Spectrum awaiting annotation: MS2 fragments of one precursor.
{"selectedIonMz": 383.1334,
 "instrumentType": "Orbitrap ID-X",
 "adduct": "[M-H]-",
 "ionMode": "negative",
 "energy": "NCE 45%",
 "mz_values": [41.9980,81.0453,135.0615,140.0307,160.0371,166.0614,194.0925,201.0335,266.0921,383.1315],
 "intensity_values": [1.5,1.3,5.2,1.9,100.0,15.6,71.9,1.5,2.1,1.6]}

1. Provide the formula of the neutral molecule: C17H19F3N4O3
2. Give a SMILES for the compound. CN1C(=O)NC2(CCN(CC(=O)Nc3ccccc3C(F)(F)F)CC2)C1=O
